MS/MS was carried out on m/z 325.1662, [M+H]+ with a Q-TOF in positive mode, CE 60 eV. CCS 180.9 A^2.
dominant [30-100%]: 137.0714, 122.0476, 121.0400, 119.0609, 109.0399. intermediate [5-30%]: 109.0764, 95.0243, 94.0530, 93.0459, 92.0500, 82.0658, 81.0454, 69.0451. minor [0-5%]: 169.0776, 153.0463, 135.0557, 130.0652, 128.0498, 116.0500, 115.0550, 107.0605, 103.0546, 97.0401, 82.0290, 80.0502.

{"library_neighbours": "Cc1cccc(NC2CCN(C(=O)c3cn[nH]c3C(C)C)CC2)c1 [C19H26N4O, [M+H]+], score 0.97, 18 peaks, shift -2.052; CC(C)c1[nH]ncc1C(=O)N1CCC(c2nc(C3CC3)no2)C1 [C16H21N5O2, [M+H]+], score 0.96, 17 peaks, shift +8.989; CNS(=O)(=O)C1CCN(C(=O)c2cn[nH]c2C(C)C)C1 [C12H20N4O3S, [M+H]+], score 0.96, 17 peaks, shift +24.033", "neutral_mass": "324.1586", "candidate_formulas": "C10H22ClFN8O (0.0 ppm), C9H22FN8O2P (+0.6 ppm), C18H20N4O2 (+0.9 ppm), C15H29FO2S2 (-1.2 ppm), C14H26ClFN2O3 (-8.3 ppm); 34 CHNOPSFCl formulas within 10 ppm", "formula": "C18H20N4O2", "precursor_ion": "C18H21N4O2+", "rdbe": "11", "smiles": "C1C(c2cccc(C#N)c2)OCCN1C(=O)c1cn[nH]c1C(C)C", "name": "3-{4-[5-(propan-2-yl)-1H-pyrazole-4-carbonyl]morpholin-2-yl}benzonitrile"}
